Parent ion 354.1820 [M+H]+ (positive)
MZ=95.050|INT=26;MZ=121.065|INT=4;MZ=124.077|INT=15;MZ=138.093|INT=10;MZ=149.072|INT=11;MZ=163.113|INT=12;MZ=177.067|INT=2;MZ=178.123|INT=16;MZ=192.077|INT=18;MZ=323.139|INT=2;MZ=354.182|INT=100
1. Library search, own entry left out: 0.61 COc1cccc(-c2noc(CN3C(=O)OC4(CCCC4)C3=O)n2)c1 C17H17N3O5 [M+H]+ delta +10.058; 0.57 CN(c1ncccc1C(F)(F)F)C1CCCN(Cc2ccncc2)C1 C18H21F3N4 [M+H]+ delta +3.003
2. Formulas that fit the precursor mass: C20H23N3O3 (+2.2 ppm), C10H21F2N9O3 (+3.3 ppm), C8H23F4N9S (+4.0 ppm), C20H26ClF2N (+7.2 ppm); 46 CHNOPSFCl formulas within 10 ppm
3. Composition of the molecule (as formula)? C20H23N3O3
4. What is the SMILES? Cc1cc(C(=O)N2CCCCCC2c2ccc(C)o2)c2c(C)noc2n1
5. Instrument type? Bruker timsTOF Pro 2
6. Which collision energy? 20 eV
7. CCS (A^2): 181.2
